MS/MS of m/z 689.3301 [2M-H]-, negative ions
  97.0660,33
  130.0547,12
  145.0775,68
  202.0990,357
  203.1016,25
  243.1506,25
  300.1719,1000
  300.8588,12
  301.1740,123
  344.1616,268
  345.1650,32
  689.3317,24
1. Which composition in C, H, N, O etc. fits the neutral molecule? C18H23N3O4
2. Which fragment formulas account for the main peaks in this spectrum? 344.1616 C18H22N3O4-, 300.1719 C17H22N3O2-, 202.0990 C11H12N3O-
3. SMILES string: c12ccc(NC(=O)C(C(=O)O)C(C)(C)C)cc1n(CC(=O)NC)cc2
4. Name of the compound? 3,3-dimethyl-2-({1-[(methylcarbamoyl)methyl]-1H-indol-6-yl}carbamoyl)butanoic acid
5. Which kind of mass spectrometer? Bruker timsTOF Pro 2
6. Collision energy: stepped 20/40/60 eV
7. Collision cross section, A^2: 254.7
